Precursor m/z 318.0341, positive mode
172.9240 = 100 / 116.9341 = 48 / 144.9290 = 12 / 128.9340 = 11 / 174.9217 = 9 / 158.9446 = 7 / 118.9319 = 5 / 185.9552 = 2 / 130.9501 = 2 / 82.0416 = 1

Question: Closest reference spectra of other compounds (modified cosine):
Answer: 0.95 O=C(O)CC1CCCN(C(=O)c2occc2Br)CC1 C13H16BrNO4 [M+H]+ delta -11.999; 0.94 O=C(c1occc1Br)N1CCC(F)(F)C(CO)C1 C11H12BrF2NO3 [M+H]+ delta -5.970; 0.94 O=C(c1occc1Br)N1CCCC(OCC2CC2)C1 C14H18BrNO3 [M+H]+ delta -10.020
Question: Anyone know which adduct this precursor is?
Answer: [M+H]+
Question: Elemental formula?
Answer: C12H16BrNO4
Question: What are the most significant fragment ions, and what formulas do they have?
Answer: 172.9240 C5H2BrO2+; 144.9290 C4H2BrO+; 128.9340 C4H2Br+; 116.9341 C3H2Br+
Question: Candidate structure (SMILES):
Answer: O(C)C1CC(COC)N(C(=O)c2occc2Br)C1
Question: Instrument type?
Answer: Bruker timsTOF Pro 2
Question: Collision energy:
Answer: 60 eV
Question: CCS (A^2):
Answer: 158.5
